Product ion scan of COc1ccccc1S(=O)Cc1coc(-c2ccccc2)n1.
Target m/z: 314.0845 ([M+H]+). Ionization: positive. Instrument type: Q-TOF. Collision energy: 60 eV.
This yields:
**+++ (above 30% of base peak)** 103.055, 104.052
**++ (5-30%)** 77.039, 130.066
**+ (below 5%)** 102.047
